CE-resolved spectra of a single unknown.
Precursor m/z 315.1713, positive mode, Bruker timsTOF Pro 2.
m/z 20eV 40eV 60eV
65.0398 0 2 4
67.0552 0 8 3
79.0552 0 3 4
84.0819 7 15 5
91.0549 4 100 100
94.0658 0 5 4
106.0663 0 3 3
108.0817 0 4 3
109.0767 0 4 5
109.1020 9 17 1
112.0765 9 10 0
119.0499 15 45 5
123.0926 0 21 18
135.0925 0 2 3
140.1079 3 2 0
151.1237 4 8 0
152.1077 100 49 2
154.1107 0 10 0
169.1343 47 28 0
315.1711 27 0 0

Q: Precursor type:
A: [M+H]+
Q: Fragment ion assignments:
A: 169.1343 C9H17N2O+, 123.0926 C7H11N2+, 119.0499 C8H7O+, 109.1020 C8H13+, 91.0549 C7H7+
Q: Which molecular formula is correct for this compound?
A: C18H22N2O3
Q: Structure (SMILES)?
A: CC(C)(C)C1OCCC1c1noc(C2Cc3ccccc3O2)n1
